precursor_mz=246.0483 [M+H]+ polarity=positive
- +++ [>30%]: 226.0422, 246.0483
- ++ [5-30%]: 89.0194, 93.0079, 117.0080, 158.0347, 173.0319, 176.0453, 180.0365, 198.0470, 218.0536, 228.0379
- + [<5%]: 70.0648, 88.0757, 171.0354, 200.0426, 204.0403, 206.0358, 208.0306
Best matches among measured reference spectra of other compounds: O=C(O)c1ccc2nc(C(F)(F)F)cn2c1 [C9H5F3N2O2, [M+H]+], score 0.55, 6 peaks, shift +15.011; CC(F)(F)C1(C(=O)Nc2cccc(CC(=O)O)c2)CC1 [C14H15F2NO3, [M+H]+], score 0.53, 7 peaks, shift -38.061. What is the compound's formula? C9H6F3N3O2. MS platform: Orbitrap ID-X. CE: NCE 45.
